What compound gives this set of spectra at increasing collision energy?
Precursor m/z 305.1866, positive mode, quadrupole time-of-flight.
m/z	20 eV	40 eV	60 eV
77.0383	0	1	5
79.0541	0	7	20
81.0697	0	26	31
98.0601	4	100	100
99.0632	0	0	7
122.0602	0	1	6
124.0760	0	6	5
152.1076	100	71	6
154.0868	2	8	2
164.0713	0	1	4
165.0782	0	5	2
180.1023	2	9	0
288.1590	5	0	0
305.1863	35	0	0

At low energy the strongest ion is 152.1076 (C9H14NO+), but at high energy 98.0601 (C5H8NO+) outgrows it.
1. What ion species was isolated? [M+H]+
2. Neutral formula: C17H24N2O3
3. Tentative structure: COc1cc(NCCNC(=O)C2CC=CCC2)cc(OC)c1
